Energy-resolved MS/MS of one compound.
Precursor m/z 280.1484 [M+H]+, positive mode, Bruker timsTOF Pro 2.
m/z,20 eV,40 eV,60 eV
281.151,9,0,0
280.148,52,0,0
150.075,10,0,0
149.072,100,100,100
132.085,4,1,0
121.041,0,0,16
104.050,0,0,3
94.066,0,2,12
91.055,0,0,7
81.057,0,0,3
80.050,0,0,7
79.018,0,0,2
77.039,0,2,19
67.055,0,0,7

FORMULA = C14H21N3OS
NAME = 3-(2,6-dimethylthiomorpholine-4-carbonyl)-4,5,6,7-tetrahydro-2H-indazole
SMILES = CC1CN(C(=O)c2[nH]nc3c2CCCC3)CC(C)S1
